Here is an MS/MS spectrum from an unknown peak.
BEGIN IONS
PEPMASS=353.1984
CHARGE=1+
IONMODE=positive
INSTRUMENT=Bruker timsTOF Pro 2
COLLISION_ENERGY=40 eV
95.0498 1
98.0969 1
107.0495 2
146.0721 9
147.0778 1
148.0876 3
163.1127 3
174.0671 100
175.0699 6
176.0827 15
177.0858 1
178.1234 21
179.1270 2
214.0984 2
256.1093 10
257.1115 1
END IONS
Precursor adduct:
[M+H]+
Q: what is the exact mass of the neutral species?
352.1899
Which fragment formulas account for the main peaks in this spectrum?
178.1234 C11H16NO+; 176.0827 C9H10N3O+; 174.0671 C9H8N3O+; 163.1127 C11H15O+; 146.0721 C8H8N3+
What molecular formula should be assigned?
C20H24N4O2
SMILES:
Cc1ccc(C2CC(C)CCN2C(=O)c2cnc3c(c2)c(C)nn3C)o1
